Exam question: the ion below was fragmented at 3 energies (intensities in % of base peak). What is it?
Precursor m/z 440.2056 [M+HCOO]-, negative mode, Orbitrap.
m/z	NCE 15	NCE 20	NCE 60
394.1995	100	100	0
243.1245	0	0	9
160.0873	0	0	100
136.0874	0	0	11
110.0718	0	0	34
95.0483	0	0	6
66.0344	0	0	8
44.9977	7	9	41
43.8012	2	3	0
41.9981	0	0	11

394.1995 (C20H24N7O2-) rules the low-energy spectrum, and 160.0873 (C9H10N3-) rules the high-energy one.
Identify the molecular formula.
C20H25N7O2
What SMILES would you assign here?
Cc1cc(N2CCCC(NC(=O)c3cnc4c(cnn4C(C)C)c3)C2=O)n(C)n1
